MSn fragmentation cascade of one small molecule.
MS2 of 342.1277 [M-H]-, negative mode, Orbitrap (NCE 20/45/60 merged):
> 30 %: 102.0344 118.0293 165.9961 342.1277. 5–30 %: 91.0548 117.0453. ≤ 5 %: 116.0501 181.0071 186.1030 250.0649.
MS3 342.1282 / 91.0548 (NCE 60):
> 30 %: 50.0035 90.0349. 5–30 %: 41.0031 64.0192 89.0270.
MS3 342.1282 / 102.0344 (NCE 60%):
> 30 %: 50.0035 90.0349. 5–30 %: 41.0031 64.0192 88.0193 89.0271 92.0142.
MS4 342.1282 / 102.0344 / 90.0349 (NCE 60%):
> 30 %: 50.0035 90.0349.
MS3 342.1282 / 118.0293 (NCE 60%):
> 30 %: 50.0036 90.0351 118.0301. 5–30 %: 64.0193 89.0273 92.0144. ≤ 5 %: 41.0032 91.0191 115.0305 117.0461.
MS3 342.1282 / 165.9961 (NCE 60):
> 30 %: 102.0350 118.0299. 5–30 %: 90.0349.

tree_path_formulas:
C18H20N3O2S-, minus C11H13N3O2S gives C7H7-
C18H20N3O2S-, minus C11H16N2O2S gives C7H4N-, minus C gives C6H4N-
C18H20N3O2S-, minus C11H16N2 gives C7H4NO2S-
- Based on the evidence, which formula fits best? C18H21N3O2S
- Translate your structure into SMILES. CN(C)CC(Cc1ccccc1)NS(=O)(=O)c1ccc(C#N)cc1
